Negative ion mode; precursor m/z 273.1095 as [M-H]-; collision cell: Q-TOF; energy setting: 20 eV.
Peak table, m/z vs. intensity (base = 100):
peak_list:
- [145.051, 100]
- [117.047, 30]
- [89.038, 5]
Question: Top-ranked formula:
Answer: C12H14N6O2
Question: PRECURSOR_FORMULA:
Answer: C12H13N6O2-
Question: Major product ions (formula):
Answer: 145.051 C7H5N4-
Question: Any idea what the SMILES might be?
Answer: CNC(=O)NC(=O)CCn1nnc(-c2ccccc2)n1
Question: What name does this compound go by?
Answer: 3-methyl-1-[3-(5-phenyl-2H-1,2,3,4-tetrazol-2-yl)propanoyl]urea
